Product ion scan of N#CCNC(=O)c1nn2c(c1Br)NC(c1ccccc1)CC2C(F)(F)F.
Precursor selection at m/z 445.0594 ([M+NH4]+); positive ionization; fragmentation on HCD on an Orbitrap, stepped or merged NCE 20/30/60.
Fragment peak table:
{"mz_array": [116.049, 293.988, 390.007, 427.052, 445.061], "intensity_array": [23, 20, 100, 31, 76]}
